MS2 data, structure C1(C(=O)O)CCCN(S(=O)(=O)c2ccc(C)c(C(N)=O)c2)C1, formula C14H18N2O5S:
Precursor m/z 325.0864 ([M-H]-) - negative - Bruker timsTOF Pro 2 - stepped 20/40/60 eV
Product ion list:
| m/z | rel. int. | ion |
|---|---|---|
| 148.0442 | 4 | C5H10NO2S- |
| 155.0174 | 8 | C7H7O2S- |
| 170.0282 | 4 | C7H8NO2S- |
| 213.0341 | 5 | C8H9N2O3S- |
| 238.0913 | 13 | C12H16NO2S- |
| 281.0970 | 73 | C13H17N2O3S- |
| 325.0871 | 100 | C14H17N2O5S- |
